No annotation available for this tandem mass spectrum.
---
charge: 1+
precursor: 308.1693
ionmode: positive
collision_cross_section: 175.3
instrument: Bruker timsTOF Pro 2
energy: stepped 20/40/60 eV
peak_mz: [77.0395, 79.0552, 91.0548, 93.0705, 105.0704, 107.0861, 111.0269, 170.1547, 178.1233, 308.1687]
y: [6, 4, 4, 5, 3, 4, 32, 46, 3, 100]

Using [M+H]+, the arithmetic 308.1693 - 1.0073 gives 307.1620 Da for M.
formula_candidates=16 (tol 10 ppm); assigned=C17H25NO2S; error=+4.6 ppm; rdbe=6
Can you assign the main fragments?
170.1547 C10H20NO+, loss of C7H6OS
111.0269 C6H7S+, loss of C11H19NO2
93.0705 C7H9+, loss of C10H17NO2S
79.0552 C6H7+, loss of C11H19NO2S
77.0395 C6H5+, loss of C11H21NO2S
Structural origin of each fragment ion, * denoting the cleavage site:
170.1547 *N1CCC2(CCC(O)CC2)CC1
111.0269 *C(C)c1ccsc1
Final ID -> CC(C(=O)N1CCC2(CCC(O)CC2)CC1)c1ccsc1 | C17H25NO2S
